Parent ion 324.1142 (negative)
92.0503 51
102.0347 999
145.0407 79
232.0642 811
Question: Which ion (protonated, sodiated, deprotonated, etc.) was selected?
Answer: [M-H]-
Question: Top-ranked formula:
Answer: C21H15N3O
Question: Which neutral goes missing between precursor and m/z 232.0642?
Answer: C6H6N
Question: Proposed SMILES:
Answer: c1cccc(NC(=O)c2ccccc2N=Cc2ccc(C#N)cc2)c1
Question: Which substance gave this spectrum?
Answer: 2-[(4-cyanobenzylidene)amino]-N-phenylbenzamide
Question: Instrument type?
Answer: Orbitrap ID-X
Question: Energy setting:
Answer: NCE 60
